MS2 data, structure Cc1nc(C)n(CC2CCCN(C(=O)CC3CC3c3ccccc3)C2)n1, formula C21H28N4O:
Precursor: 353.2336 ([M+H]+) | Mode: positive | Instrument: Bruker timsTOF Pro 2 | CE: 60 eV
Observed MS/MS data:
221.140 62
144.058 32
141.070 35
136.087 55
131.086 453
129.070 144
128.063 33
117.070 429
116.062 223
115.055 347
103.055 38
98.097 343
98.072 233
96.081 31
91.055 999
81.071 59
79.055 68
77.039 25
70.066 30
69.071 23
Collision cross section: 180.4
